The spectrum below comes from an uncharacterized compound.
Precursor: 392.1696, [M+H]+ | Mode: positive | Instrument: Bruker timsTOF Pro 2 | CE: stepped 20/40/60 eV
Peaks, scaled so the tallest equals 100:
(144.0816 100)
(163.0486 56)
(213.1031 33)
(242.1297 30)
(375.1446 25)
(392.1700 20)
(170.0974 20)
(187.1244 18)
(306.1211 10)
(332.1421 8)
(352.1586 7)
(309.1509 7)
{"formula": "C19H20F3N5O", "smiles": "Cn1cc(CNC(=O)N2CCCn3c(cc4ccccc43)C2)c(C(F)(F)F)n1"}
